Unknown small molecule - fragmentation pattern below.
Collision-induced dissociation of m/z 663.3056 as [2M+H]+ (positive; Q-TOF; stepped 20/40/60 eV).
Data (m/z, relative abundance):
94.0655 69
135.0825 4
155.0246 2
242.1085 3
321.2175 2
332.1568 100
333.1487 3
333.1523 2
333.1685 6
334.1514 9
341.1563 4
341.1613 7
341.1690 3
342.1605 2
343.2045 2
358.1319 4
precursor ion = C36H39F4N6O2+
fragments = 332.1568 C18H20F2N3O+, 94.0655 C6H8N+
formula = C18H19F2N3O
smiles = Cc1cc(F)c(C(=O)N2CCN(Cc3cccnc3)CC2)cc1F
